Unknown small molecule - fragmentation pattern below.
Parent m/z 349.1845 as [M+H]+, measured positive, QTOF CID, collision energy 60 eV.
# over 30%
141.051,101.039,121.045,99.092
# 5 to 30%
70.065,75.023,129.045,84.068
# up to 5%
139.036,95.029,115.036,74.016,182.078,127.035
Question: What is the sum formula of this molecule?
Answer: C18H22F2N4O
Question: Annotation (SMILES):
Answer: CC(c1ccc(F)cc1F)N1CCN(Cc2nnc(C3CC3)o2)CC1
